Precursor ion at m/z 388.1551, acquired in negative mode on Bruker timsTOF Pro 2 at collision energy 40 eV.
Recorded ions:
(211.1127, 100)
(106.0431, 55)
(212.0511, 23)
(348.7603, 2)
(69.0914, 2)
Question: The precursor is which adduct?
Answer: [M-H]-
Question: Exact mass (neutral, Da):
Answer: 389.1627
Question: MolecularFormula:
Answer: C24H23NO4
Question: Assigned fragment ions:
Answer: 211.1127 C15H15O-, 106.0431 C7H6O-
Question: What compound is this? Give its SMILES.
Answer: c1ccc(CC(=O)O)cc1NC(=O)Cc1cccc(OCc2cccc(C)c2)c1
Question: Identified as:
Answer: 2-[3-(2-{3-[(3-methylphenyl)methoxy]phenyl}acetamido)phenyl]acetic acid
